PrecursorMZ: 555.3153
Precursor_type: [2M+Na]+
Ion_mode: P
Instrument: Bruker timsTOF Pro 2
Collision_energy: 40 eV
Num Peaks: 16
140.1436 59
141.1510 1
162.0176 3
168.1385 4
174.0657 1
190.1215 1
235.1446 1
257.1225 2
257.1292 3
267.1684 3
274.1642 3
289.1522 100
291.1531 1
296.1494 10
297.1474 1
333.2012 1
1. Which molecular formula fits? C14H22N2O3
2. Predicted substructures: ester, methoxy, tertiary amine, pyrrolidine
3. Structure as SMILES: COC(=O)c1cnoc1CN1CCCC1C(C)(C)C
4. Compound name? methyl 5-[(2-tert-butylpyrrolidin-1-yl)methyl]-1,2-oxazole-4-carboxylate
